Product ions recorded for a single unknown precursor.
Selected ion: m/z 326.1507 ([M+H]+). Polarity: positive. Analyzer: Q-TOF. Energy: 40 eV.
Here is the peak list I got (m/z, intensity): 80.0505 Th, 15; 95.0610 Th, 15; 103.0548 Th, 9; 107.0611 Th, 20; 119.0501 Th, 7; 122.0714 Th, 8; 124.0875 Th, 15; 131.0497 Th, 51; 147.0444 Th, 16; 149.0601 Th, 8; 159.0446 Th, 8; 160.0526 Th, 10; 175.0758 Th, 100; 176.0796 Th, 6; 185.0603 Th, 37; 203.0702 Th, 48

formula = C18H19N3O3
smiles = O=C(C1CC1c1ccc2c(c1)OCCO2)N1CCc2[nH]ncc2C1
